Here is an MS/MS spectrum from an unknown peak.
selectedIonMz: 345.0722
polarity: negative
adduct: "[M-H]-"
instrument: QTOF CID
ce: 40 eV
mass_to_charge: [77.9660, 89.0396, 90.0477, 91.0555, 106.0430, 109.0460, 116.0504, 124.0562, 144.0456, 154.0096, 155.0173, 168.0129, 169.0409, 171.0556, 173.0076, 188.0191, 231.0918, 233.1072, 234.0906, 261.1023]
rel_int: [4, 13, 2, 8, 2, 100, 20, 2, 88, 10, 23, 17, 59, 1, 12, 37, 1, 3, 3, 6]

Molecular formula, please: C17H15FN2O3S. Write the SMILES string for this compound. Cc1ccc(S(=O)(=O)NCc2cc(=O)[nH]c3ccccc23)c(F)c1. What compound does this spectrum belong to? 2-fluoro-4-methyl-N-[(2-oxo-1,2-dihydroquinolin-4-yl)methyl]benzene-1-sulfonamide.
